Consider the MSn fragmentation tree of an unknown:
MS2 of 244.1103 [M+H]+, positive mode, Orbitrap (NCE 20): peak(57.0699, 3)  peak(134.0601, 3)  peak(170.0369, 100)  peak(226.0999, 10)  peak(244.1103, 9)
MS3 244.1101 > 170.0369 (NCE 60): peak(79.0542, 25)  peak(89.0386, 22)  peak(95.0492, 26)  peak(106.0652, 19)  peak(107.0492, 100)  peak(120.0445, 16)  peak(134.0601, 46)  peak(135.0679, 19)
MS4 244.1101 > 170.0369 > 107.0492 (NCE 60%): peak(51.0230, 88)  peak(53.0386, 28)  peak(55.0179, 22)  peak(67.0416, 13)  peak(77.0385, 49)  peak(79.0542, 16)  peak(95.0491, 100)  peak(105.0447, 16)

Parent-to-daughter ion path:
C12H19ClNO2+ -(C4H10O)-> C8H9ClNO+ -(CH2ClN)-> C7H7O+
1. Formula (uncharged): C12H18ClNO2
2. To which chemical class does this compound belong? Benzenoids > Phenols > Halophenols
3. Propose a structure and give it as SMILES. CC(C)(C)NCC(O)c1ccc(O)cc1Cl
4. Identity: Hoku-81
